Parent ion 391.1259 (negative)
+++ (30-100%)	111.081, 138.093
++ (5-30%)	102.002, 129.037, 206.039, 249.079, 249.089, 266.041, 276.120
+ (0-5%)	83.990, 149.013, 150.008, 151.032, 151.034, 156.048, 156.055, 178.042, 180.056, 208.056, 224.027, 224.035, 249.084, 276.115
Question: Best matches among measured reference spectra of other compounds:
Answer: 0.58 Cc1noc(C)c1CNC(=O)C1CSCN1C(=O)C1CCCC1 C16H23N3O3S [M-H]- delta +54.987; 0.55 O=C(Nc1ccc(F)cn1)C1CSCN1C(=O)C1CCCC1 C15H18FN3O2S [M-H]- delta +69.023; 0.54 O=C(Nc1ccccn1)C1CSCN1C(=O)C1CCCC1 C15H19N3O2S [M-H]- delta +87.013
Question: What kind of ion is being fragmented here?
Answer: [M-H]-
Question: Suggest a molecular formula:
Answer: C20H25ClN2O2S
Question: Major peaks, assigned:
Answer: 129.037 C6H9OS-; 111.081 C7H11O-; 102.002 C3H4NOS-
Question: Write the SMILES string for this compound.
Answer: O=C(NCC1(c2ccc(Cl)cc2)CC1)C1CSCN1C(=O)C1CCCC1
Question: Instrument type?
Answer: Bruker timsTOF Pro 2
Question: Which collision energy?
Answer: 60 eV
Question: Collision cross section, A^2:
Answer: 194.3
